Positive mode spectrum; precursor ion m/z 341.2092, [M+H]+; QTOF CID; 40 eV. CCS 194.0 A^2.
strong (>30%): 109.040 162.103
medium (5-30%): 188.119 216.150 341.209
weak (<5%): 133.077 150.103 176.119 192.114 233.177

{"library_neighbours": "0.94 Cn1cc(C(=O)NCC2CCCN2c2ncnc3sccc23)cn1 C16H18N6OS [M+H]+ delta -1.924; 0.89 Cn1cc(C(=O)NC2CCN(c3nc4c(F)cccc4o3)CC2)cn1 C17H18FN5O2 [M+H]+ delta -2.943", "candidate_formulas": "C16H33ClO5 (+0.8 ppm), C18H24N6O (+2.2 ppm), C18H32N2S2 (+3.6 ppm), C13H30FN4O3P (-6.0 ppm), C11H29N6O4P (+9.2 ppm); 33 CHNOPSFCl formulas within 10 ppm", "formula": "C18H24N6O", "precursor_ion": "C18H25N6O+", "fragments": "216.150 C13H18N3+, 188.119 C11H14N3+, 162.103 C9H12N3+, 150.103 C8H12N3+, 109.040 C5H5N2O+", "rdbe": "10", "smiles": "Cc1cc(N2CCC(NC(=O)c3cnn(C)c3)CC2)nc(C2CC2)n1"}
